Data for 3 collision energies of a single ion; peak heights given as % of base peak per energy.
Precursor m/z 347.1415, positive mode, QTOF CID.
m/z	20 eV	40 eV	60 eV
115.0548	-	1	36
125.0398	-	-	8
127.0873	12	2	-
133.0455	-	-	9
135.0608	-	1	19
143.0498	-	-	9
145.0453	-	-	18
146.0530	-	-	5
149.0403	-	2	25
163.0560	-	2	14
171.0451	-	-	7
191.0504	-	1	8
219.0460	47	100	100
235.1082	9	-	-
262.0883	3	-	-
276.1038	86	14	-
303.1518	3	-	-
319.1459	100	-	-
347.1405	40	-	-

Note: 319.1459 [C17H20FN2O3+] is the top peak at low CE, replaced by 219.0460 [C12H8FO3+] once the energy is high.
1. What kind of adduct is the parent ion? [M+H]+
2. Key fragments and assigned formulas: 319.1459 C17H20FN2O3+, 276.1038 C15H15FNO3+, 219.0460 C12H8FO3+, 163.0560 C10H8FO+, 145.0453 C10H6F+, 127.0873 C6H11N2O+
3. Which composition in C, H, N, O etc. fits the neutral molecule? C18H19FN2O4
4. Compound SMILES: CC1C(=O)NCCCN1C(=O)c1ccc(COc2ccc(F)cc2)o1
